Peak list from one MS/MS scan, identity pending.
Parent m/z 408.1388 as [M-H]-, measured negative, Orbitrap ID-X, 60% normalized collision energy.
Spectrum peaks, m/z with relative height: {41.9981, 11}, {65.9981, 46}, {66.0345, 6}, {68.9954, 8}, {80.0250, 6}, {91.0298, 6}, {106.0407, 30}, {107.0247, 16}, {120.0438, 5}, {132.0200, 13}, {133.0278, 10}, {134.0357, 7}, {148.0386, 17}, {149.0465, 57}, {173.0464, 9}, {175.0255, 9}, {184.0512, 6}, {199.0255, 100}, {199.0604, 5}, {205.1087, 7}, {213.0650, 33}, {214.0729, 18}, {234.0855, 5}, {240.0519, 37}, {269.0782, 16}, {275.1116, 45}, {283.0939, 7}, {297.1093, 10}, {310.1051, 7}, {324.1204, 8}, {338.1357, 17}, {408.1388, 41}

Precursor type [M-H]-; M(neutral) = 408.1388 + 1.0073 = 409.1461 Da.
Got 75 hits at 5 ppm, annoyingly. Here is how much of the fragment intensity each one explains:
C14H19N9O6 +0.6 ppm, 99%
C15H23N9OS2 -1.5 ppm, 99%
C17H18F3N7O2 -3.3 ppm, 100%
C17H18F3N7O2 explains m/z 68.9954 as CF3-, a fragment for which C14H19N9O6 has no subformula.
Fragment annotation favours C17H18F3N7O2, with a -3.3 ppm error and RDBE of 11.
Reading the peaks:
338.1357 C14H15F3N7-, loss of C3H2O2
297.1093 C14H13N6O2-, loss of C3H4F3N
240.0519 C11H6N5O2-, loss of C6H11F3N2
214.0729 C10H8N5O-, loss of C7H9F3N2O
132.0200 C6H2N3O-, loss of C11H15F3N4O
107.0247 C5H3N2O-, loss of C12H14F3N5O
106.0407 C5H4N3-, loss of C12H13F3N4O2
68.9954 CF3-, loss of C16H17N7O2
41.9981 CNO-, loss of C16H17F3N6O; cyanate
Fragments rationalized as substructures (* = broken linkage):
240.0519 *C(=O)c1cnn(-c2nn3cccc3c(=O)[nH]2)c1C
214.0729 *c1cnn(-c2nn3cccc3c(=O)[nH]2)c1C
132.0200 *c1nn2cccc2c(=O)[nH]1
107.0247 *C(=O)c1cnn(*)c1C
Result: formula C17H18F3N7O2, SMILES Cc1c(C(=O)N2CCN(CC(F)(F)F)CC2)cnn1-c1nn2cccc2c(=O)[nH]1
